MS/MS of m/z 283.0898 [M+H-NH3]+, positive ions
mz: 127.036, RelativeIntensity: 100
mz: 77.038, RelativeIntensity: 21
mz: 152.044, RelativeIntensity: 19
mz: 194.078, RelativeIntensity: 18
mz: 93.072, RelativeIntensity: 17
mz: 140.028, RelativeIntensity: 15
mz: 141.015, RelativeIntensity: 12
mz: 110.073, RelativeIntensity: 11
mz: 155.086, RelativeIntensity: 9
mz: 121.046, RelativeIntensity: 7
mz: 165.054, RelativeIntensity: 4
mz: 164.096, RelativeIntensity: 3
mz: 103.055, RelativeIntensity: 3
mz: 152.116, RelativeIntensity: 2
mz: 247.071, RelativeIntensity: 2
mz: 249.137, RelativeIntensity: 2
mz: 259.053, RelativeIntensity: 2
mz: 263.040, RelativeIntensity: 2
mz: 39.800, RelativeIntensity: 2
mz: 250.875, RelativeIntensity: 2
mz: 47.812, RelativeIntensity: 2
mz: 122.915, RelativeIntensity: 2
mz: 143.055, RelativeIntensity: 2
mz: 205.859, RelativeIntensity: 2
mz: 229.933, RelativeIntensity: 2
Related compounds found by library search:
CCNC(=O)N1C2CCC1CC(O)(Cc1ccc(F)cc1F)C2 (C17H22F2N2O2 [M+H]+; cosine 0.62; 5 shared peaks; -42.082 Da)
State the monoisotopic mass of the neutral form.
299.1081
Which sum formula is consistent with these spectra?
C13H15F2N3O3
Identify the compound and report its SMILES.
NC(=O)NC(=O)CNC1CCOC1c1ccc(F)c(F)c1
Instrument:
Bruker timsTOF Pro 2
Which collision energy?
40 eV
